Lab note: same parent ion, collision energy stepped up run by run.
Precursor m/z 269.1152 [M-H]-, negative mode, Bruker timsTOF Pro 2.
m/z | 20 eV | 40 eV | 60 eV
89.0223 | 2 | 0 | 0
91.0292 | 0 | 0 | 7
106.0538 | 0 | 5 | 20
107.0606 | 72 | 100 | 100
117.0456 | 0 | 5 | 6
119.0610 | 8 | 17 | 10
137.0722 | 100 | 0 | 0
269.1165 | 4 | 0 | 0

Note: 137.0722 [C7H9N2O-] is the top peak at low CE, replaced by 107.0606 [C6H7N2-] once the energy is high.
1. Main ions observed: 137.0722 C7H9N2O-; 119.0610 C7H7N2-; 107.0606 C6H7N2-; 106.0538 C6H6N2-
2. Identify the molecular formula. C13H14N6O
3. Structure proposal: N#Cc1nccnc1NCC1CCOC1c1ncc[nH]1
